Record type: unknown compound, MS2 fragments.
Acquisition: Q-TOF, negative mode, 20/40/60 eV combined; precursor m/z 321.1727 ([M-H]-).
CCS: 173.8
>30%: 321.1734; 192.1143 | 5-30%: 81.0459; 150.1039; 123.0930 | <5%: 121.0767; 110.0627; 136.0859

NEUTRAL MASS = 322.1794
PRECURSOR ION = C19H21N4O-
FRAGMENTS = 192.1143 C10H14N3O-, 150.1039 C8H12N3-, 123.0930 C7H11N2-, 81.0459 C4H5N2-
FORMULA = C19H22N4O
RDBE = 11
GROUPS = amide, benzene ring, indole, pyrrolidine, pyrazole
SMILES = Cn1cc(C2CCCN2C(=O)CCc2c[nH]c3ccccc23)cn1
